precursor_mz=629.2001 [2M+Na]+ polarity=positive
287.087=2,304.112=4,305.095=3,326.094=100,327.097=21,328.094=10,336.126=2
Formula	C15H17N3O2S
Instrument	Bruker timsTOF Pro 2
Collision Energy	stepped 20/40/60 eV
Ccs	234.2
